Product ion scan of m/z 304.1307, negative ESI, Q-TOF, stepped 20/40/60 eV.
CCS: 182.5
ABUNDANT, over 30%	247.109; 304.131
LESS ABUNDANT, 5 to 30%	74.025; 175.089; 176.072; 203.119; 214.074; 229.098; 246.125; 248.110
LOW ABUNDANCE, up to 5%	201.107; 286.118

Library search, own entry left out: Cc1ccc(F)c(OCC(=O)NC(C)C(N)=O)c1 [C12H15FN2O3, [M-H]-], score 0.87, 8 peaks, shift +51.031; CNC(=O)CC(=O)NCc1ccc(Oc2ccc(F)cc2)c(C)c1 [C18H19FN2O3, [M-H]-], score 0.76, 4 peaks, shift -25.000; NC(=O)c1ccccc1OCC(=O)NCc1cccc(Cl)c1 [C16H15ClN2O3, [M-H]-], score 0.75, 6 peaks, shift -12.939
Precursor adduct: [M-H]-
Formula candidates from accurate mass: C15H19N3O4 (+1.4 ppm), C16H20FN3S (+5.8 ppm), C9H21F2N3O6 (-6.1 ppm), C13H16FN7O (-6.8 ppm); 26 CHNOPSFCl formulas within 10 ppm
Which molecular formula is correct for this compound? C15H19N3O4
Which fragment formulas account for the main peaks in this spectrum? 247.109 C13H15N2O3-; 246.125 C13H16N3O2-; 229.098 C13H13N2O2-; 214.074 C12H10N2O2-; 203.119 C12H15N2O-; 176.072 C10H10NO2-; 175.089 C10H11N2O-; 74.025 C2H4NO2-
Which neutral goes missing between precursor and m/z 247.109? C2H3NO
What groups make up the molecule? amide, lactam, benzene ring
Putative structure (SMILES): CC(NC(=O)COc1ccc(N2CCCC2=O)cc1)C(N)=O
